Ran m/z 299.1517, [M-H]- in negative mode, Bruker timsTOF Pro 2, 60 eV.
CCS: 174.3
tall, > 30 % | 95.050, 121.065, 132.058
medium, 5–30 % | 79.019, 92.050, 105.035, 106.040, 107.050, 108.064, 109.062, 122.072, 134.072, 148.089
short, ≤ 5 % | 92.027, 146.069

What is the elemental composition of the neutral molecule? C16H20N4O2. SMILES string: Cc1nc(C2CCCCN2C(=O)c2ccoc2C2CC2)n[nH]1. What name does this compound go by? 1-(2-cyclopropylfuran-3-carbonyl)-2-(5-methyl-1H-1,2,4-triazol-3-yl)piperidine.
